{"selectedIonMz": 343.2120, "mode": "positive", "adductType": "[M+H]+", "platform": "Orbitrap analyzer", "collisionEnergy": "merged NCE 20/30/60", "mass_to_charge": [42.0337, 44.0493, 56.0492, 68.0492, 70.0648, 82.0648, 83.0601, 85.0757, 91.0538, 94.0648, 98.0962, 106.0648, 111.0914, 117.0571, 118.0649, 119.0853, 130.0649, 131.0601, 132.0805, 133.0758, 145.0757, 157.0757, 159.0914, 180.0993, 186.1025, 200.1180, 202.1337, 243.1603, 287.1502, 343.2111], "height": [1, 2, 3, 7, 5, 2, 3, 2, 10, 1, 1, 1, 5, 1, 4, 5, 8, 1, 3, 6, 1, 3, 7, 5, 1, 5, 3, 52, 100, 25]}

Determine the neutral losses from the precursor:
C4H8 (butene) to 287.1502, C5H8O2 (C5H8O2 (Boc group as isobutene + CO2)) to 243.1603
Composition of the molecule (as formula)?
C19H26N4O2
Top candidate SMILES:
CC(C)(C)OC(=O)N1CCN(c2cc(C)nn2-c2ccccc2)CC1
